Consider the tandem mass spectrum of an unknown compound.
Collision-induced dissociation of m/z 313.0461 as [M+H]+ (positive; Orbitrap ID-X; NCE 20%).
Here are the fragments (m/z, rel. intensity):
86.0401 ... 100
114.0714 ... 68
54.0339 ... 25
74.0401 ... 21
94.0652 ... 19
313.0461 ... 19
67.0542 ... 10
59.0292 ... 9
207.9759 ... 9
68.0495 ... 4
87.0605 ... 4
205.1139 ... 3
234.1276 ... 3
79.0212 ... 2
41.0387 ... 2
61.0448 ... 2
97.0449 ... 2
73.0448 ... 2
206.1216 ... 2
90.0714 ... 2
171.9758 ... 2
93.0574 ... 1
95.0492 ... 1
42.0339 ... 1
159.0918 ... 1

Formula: C12H14BrFN4
Groups: secondary amine; benzene ring; aryl bromide
Smiles: FCCCNCc1cn(-c2ccccc2Br)nn1
